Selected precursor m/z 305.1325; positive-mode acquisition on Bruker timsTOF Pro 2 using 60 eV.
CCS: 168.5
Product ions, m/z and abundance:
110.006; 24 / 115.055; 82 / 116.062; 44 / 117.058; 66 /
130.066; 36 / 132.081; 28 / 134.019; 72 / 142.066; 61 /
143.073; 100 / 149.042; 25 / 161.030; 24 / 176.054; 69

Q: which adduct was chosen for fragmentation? [M+H]+. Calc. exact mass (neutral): 304.1245. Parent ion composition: C16H21N2O2S+. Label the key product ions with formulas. 176.054 C10H10NS+; 161.030 C9H7NS+. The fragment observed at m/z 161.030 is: C9H7NS+. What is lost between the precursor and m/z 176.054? C6H11NO2. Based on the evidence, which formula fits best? C16H20N2O2S. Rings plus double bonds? 8. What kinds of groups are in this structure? amide; thiophene. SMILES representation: Cc1sc(-n2cccc2)c(C(=O)NC2CCOCC2)c1C. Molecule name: 4,5-dimethyl-N-(oxan-4-yl)-2-(1H-pyrrol-1-yl)thiophene-3-carboxamide.
